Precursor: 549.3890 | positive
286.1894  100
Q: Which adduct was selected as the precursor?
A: [2M+Na]+
Q: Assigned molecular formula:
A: C15H25N3O
Q: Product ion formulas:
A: 286.1894 C15H25N3NaO+
Q: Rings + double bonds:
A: 5
Q: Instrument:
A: Bruker timsTOF Pro 2
Q: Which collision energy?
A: 20 eV
Q: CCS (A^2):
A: 239.6
